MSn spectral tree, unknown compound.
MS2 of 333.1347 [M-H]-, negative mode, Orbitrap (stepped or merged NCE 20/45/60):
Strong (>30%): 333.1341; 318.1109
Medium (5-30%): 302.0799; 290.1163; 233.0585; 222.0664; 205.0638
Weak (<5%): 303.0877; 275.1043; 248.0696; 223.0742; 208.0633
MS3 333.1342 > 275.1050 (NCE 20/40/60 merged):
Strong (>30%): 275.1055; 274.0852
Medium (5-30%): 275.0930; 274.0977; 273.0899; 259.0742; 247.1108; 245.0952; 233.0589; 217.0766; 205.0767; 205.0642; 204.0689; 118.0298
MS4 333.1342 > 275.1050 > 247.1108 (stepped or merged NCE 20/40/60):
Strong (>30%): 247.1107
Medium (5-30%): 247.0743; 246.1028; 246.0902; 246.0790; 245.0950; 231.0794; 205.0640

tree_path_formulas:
C19H17N4O2- -(C2H4NO)-> C17H13N3O- -(CO)-> C16H13N3-
- Which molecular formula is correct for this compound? C19H18N4O2
- So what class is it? Phenylbenzimidazoles
- What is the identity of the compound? pimobendan
- Give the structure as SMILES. COc1ccc(-c2nc3ccc(C4=NNC(=O)CC4C)cc3[nH]2)cc1
